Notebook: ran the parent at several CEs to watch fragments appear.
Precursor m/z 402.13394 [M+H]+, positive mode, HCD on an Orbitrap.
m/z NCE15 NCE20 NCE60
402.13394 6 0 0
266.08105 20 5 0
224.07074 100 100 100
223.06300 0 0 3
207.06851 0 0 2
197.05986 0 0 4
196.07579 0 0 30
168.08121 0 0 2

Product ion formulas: 266.08105 C16H12NO3+, 224.07074 C14H10NO2+, 196.07579 C13H10NO+
Which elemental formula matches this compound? C24H19NO5
Any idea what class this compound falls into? Phenol esters
Name: Oxyphenisatin acetate
Enter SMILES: CC(=O)Oc1ccc(C2(c3ccc(OC(C)=O)cc3)C(=O)Nc3ccccc32)cc1
